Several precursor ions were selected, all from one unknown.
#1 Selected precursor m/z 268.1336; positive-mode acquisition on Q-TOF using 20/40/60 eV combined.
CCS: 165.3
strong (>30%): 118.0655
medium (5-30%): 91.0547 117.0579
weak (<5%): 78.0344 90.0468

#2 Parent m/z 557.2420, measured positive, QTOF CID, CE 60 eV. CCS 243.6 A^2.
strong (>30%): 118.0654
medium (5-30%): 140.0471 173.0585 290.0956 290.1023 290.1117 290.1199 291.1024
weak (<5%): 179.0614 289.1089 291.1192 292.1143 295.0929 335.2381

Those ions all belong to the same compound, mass 267.1263 from 268.1336 as [M+H]+; 267.1264 from 557.2420 as [2M+Na]+.
Neutral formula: C17H17NO2. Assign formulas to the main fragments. from the [M+H]+ precursor, 118.0655 C8H8N+, 117.0579 C8H7N+, 91.0547 C7H7+. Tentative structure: CCc1ccc(C(=O)OC2CCc3cccnc32)cc1.
